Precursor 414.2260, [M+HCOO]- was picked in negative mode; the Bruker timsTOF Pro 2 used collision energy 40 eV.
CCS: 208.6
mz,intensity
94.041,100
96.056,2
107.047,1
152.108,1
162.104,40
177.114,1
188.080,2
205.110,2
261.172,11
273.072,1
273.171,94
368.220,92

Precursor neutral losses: CH2O2 (formic acid from the adduct) to 368.220
Which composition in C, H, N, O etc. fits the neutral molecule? C19H27N7O
Proposed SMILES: Cn1nccc1N1CCCC(NC(=O)C2CCN(c3cnccn3)CC2)C1
